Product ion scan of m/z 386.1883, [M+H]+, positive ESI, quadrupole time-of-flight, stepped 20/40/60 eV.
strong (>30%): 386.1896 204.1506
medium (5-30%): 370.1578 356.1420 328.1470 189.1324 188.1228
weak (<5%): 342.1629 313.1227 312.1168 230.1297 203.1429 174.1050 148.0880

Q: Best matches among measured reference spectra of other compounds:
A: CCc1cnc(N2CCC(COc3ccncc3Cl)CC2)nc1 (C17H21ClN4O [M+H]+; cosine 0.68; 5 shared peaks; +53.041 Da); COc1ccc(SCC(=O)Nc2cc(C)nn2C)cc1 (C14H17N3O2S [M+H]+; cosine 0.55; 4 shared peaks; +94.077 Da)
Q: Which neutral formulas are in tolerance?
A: C14H30ClFN5O2P (+0.1 ppm), C21H24FN3O3 (+2.2 ppm), C16H30F2NO5P (-5.0 ppm), C16H24F5N3O2 (+5.6 ppm); 74 CHNOPSFCl formulas within 10 ppm
Q: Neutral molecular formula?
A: C21H24FN3O3
Q: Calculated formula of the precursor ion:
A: C21H25FN3O3+
Q: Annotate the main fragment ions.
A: 370.1578 C20H21FN3O3+; 356.1420 C19H19FN3O3+; 328.1470 C18H19FN3O2+
Q: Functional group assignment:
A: amide; methoxy; benzene ring; imidazole; aryl fluoride
Q: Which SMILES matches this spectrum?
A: COc1ccc(F)c(C(=O)Nc2ccc3c(c2)nc(C(C)(C)C)n3C)c1OC
